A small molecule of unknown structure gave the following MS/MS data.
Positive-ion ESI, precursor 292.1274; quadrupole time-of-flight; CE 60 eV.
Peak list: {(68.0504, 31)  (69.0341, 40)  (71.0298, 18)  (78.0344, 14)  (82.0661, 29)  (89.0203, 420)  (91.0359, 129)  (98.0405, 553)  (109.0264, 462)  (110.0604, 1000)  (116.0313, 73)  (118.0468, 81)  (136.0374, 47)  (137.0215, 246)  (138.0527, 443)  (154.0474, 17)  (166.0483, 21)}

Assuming [M+H]+, subtracting the adduct gives 292.1274 - 1.0073 = 291.1201 Da for the neutral.
Formula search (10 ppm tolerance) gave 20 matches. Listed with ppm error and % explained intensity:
C12H16F3N3O2 +2.3 ppm, 100%
C10H13N9O2 +3.1 ppm, 84%
C12H19F2N3OS -5.4 ppm, 99%
C14H17N3O4 -6.1 ppm, 80%
C15H15F2N3O +6.2 ppm, 86%
Tied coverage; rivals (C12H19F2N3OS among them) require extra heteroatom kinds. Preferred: C12H16F3N3O2, +2.3 ppm, RDBE 5.
Can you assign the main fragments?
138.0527 C5H7F3N+, loss of C7H10N2O2
137.0215 C5H4F3O+, loss of C7H13N3O
136.0374 C5H5F3N+, loss of C7H12N2O2
118.0468 C5H6F2N+, loss of C7H11FN2O2
110.0604 C6H8NO+, loss of C6H9F3N2O
109.0264 C4H4F3+, loss of C8H13N3O2
98.0405 C5H5FN+, loss of C7H12F2N2O2
91.0359 C4H5F2+, loss of C8H12FN3O2
89.0203 C4H3F2+, loss of C8H14FN3O2
Structural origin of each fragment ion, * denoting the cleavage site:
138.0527 *C1CNCC1C(F)(F)F
136.0374 *C1CNCC1C(F)(F)F
110.0604 *Cc1nc(C)c(C)o1
Output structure Cc1nc(CNC(=O)C2CNCC2C(F)(F)F)oc1C, formula C12H16F3N3O2.
Stereochemistry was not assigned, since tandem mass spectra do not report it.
